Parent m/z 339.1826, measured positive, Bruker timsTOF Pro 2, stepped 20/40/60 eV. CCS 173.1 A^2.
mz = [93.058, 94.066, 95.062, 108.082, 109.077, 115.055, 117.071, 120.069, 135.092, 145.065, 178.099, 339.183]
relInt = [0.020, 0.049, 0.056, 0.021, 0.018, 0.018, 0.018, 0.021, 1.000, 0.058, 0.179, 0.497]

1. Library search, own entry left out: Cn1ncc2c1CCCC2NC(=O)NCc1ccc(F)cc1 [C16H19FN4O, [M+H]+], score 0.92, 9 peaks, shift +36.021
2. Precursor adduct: [M+H]+
3. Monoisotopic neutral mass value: 338.1743
4. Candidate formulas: C19H22N4O2 (+3.1 ppm), C14H23ClN8 (+5.6 ppm), C18H26O6 (+7.1 ppm); 36 CHNOPSFCl formulas within 10 ppm
5. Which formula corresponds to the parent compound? C19H22N4O2
6. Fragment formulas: 178.099 C9H12N3O+; 145.065 C10H9O+; 135.092 C8H11N2+
7. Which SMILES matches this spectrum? c1nn(C)c2c1C(NC(=O)NC(C)c1cc3ccccc3o1)CCC2
